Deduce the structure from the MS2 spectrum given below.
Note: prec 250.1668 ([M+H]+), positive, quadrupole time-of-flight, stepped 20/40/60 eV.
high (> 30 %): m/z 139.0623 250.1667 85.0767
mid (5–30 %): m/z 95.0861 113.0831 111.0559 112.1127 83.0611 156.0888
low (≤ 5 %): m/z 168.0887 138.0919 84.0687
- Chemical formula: C12H19N5O
- Deduced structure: Cc1c(NC(=O)NCC2CC=CCC2)nnn1C
